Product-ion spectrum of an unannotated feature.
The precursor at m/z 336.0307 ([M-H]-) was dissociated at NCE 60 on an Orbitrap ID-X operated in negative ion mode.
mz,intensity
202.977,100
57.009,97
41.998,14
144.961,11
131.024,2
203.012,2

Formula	C15H13Cl2N3O2
Smiles	Cc1cccc(NC(=O)NNC(=O)c2ccc(Cl)c(Cl)c2)c1
Name	2-(3,4-dichlorobenzoyl)-N-(3-methylphenyl)hydrazinecarboxamide
